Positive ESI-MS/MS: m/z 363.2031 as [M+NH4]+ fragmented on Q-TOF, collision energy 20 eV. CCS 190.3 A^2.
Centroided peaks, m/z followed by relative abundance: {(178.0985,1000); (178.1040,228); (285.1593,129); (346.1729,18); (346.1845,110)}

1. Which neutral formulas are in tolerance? C18H23N3O4 (+1.2 ppm), C12H24N7O3P (+4.2 ppm), C11H28FN5O2S2 (+7.0 ppm), C12H28ClN3O6 (+7.6 ppm), C11H28N3O7P (+8.1 ppm); 48 CHNOPSFCl formulas within 10 ppm
2. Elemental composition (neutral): C18H23N3O4
3. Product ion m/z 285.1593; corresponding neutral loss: CH6N2O2
4. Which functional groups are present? carboxylic acid, amide, urea, benzene ring
5. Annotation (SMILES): NC(=O)N1CCc2ccc(NC(=O)C3(C(=O)O)CCCCCC3)cc21
